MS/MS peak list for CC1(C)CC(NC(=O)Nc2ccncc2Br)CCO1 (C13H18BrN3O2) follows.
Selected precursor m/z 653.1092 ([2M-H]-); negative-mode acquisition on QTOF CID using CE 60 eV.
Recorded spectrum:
strong (>30%): 170.9559
medium (5-30%): 171.9534 91.0310 78.9178
